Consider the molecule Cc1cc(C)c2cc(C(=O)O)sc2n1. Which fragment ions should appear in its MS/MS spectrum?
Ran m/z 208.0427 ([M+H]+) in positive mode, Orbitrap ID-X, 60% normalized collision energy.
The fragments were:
masses = [208.0430, 166.0321, 164.0528, 163.0450, 162.0372, 149.0293, 148.0214, 131.0728, 130.0650, 122.0056, 121.0104, 120.0806, 104.0492, 91.0539, 79.0539, 44.9792]
heights = [7, 15, 100, 26, 12, 61, 25, 20, 16, 7, 13, 17, 23, 7, 8, 14]
ann = ["C10H10NO2S+", "C8H8NOS+", "C9H10NS+", "C9H9NS+", "C9H8NS+", "C8H7NS+", "C8H6NS+", "", "", "", "", "", "", "", "", ""]
